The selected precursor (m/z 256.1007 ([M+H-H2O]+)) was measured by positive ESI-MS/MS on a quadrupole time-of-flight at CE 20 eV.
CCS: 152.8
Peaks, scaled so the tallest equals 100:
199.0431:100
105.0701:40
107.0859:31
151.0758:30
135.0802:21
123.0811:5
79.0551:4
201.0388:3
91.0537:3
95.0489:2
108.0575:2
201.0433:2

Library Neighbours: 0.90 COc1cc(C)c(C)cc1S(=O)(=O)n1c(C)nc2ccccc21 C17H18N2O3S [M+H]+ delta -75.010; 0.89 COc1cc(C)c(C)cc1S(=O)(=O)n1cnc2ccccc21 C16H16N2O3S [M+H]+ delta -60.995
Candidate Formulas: C12H19NO4S (+1.9 ppm), C10H21F2NOS2 (+2.7 ppm), C11H22Cl2FNO (-8.3 ppm); 23 CHNOPSFCl formulas within 10 ppm
Formula: C12H19NO4S
Fragments: 199.0431 C9H11O3S+; 135.0802 C9H11O+; 123.0811 C8H11O+; 107.0859 C8H11+; 105.0701 C8H9+
Smiles: COc1cc(C)c(C)cc1S(=O)(=O)NCC(C)O
